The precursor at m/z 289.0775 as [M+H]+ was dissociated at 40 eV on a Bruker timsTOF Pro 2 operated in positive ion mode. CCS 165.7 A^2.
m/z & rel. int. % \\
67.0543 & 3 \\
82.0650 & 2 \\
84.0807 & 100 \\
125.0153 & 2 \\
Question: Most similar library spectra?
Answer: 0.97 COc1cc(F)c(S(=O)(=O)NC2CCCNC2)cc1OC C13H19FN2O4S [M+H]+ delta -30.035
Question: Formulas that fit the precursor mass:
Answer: C12H17ClN2O2S (+1.0 ppm), C15H10F2N2O2 (-2.8 ppm), C14H18Cl2O2 (+6.4 ppm), C12H14ClFN2O3 (+8.8 ppm), C11H14FN2O4P (+9.4 ppm); 50 CHNOPSFCl formulas within 10 ppm
Question: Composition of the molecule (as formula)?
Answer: C12H17ClN2O2S
Question: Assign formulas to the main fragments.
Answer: 84.0807 C5H10N+
Question: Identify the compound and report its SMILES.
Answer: Cc1cc(Cl)ccc1S(=O)(=O)NC1CCCNC1
